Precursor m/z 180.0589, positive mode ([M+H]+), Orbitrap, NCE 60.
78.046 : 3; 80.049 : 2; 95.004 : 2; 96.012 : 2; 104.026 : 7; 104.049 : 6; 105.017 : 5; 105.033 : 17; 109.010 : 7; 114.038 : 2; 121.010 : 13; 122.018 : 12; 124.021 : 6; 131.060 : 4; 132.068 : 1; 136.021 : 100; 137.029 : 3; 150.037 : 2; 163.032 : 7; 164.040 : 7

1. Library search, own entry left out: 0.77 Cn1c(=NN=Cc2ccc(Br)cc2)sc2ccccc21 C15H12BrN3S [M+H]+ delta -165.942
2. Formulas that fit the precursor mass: C8H9N3S (-0.5 ppm), C7H11ClFNO (+1.7 ppm), C6H11FNO2P (+2.7 ppm)
3. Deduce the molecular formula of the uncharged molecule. C8H9N3S
4. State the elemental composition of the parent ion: C8H10N3S+
5. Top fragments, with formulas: 164.040 C8H8N2S+, 163.032 C8H7N2S+
6. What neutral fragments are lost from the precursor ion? H3N (ammonia) to 163.032
7. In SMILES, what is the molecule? Cn1c(=NN)sc2ccccc21
8. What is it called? Besthorn's hydrazone
